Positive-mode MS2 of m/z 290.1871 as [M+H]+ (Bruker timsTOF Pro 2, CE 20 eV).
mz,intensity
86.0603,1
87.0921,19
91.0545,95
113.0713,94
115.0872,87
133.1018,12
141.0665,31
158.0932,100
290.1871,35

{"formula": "C16H23N3O2", "smiles": "CCC(Cc1ccccc1)NC(=O)N1CCN(C)C(=O)C1", "name": "4-methyl-3-oxo-N-(1-phenylbutan-2-yl)piperazine-1-carboxamide"}
